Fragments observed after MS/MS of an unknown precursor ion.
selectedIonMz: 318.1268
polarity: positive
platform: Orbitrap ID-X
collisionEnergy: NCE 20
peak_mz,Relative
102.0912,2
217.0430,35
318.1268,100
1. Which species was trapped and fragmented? [M+H]+
2. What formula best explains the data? C16H19N3O2S
3. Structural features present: urea, pyridine, thiophene
4. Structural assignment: O=C(NCc1ccnc(-c2cccs2)c1)NC1CCOCC1
